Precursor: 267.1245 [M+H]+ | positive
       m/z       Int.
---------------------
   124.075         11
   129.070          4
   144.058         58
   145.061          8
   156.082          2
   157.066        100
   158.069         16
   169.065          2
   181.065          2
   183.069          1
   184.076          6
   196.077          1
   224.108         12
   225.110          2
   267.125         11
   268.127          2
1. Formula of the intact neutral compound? C15H14N4O
2. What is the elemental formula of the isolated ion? C15H15N4O+
3. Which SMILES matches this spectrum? c1ccc2c(OCc3nnnn3C3CC3)cccc2c1
4. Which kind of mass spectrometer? Bruker timsTOF Pro 2
5. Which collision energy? 20 eV
6. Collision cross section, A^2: 159.9
